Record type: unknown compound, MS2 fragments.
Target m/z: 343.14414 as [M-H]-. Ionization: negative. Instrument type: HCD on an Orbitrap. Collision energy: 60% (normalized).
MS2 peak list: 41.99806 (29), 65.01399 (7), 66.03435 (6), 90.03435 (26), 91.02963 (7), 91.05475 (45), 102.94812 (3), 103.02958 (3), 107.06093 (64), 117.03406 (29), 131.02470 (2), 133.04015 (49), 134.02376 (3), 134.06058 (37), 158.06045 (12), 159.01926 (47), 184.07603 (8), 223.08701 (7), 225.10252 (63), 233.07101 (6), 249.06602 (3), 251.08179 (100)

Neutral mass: 344.1525
What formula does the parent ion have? C22H19N2O2-
Which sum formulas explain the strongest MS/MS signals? 251.08179 C15H11N2O2-, 225.10252 C14H13N2O-, 159.01926 C8H3N2O2-, 133.04015 C7H5N2O-, 107.06093 C6H7N2-
Write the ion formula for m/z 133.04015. C7H5N2O-
Which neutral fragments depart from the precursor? C7H8 (toluene) to 251.08179
Informative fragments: 41.99806 = cyanate
Identify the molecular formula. C22H20N2O2
Double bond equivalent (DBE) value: 14
Please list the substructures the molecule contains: amide; benzene ring
Assigned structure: Cc1ccc(NC(=O)c2cccc(NC(=O)Cc3ccccc3)c2)cc1
